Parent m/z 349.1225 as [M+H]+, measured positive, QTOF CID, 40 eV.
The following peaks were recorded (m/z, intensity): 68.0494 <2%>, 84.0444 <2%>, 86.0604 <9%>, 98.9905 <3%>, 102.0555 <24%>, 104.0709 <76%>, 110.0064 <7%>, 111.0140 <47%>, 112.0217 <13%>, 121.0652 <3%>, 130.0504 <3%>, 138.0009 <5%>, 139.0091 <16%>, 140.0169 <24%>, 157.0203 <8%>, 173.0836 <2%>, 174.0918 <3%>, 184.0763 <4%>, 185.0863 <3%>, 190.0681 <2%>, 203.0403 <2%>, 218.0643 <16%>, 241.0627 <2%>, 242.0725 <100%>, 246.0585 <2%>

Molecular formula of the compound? C17H20N2O4S
Inferred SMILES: Cc1ccc(OCc2nc(CC(=O)N3CC(O)C(O)C3)cs2)cc1
Identity: 1-(3,4-dihydroxypyrrolidin-1-yl)-2-{2-[(4-methylphenoxy)methyl]-1,3-thiazol-4-yl}ethan-1-one
